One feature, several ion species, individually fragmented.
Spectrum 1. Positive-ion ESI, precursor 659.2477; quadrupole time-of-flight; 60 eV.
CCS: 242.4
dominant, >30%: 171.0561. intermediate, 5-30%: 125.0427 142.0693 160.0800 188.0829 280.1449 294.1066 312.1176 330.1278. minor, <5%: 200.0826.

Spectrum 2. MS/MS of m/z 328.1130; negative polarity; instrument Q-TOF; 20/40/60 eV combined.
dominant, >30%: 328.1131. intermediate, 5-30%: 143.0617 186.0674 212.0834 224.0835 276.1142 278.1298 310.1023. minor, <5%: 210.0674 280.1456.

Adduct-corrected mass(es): 329.1202 from 659.2477 as [2M+H]+; 329.1203 from 328.1130 as [M-H]-.
FORMULA: C17H19N3O2S
FRAGMENTS: from the [2M+H]+ precursor, 312.1176 C17H18N3OS+; 280.1449 C17H18N3O+; 188.0829 C10H10N3O+; 171.0561 C10H7N2O+; 142.0693 C7H12NS+
SMILES: O=C(c1cc(-c2ccccc2)[nH]n1)N1CCC2CCC(C1)S2=O
NAME: 3-(5-phenyl-1H-pyrazole-3-carbonyl)-9lambda4-thia-3-azabicyclo[4.2.1]nonan-9-one
